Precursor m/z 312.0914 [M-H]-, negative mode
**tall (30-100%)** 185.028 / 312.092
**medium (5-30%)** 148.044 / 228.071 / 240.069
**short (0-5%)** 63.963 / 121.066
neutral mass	313.0984
formula	C14H19NO5S
fragments	240.069 C11H14NO3S-; 228.071 C10H14NO3S-; 185.028 C8H9O3S-
smiles	CCOc1cccc(S(=O)(=O)N(CC)C2(C(=O)O)CC2)c1
instrument	Bruker timsTOF Pro 2
collision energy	20 eV
ccs	167.1
